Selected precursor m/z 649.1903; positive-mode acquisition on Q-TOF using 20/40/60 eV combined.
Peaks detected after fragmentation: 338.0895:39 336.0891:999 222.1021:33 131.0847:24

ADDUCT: [2M+Na]+
FORMULA: C15H15N5OS
SMILES: c1ncn(Cc2nnc(SCc3ccc4c(c3)CCC4)o2)n1
